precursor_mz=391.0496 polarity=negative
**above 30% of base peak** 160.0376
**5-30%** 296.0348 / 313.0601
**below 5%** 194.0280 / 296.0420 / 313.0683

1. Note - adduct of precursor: [M+Cl]-
2. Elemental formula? C16H15F3N2O2S
3. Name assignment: 3-acetamido-3-(thiophen-2-yl)-N-[3-(trifluoromethyl)phenyl]propanamide
4. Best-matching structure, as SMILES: CC(=O)NC(CC(=O)Nc1cccc(C(F)(F)F)c1)c1cccs1
5. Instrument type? Bruker timsTOF Pro 2
6. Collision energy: 40 eV
7. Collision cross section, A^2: 184.7
